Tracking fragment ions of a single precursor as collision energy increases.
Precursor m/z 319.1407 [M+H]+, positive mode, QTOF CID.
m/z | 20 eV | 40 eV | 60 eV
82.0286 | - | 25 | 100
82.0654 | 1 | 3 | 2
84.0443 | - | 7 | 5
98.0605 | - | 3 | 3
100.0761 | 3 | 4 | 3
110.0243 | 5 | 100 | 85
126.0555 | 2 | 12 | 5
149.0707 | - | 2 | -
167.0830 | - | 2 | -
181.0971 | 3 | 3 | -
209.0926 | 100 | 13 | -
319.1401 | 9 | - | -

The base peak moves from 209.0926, C10H13N2O3+, at the lowest energy to 82.0286, C4H4NO+, at the highest.
1. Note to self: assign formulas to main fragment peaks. 209.0926 C10H13N2O3+; 126.0555 C6H8NO2+; 110.0243 C5H4NO2+; 82.0286 C4H4NO+
2. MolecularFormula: C15H18N4O4
3. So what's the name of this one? (2R,3S)-3-(3-cyclopropyl-1,2,4-oxadiazol-5-yl)-2-methyl-4-(3-methyl-1,2-oxazole-5-carbonyl)morpholine
4. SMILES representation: Cc1cc(C(=O)N2CCOC(C)C2c2nc(C3CC3)no2)on1
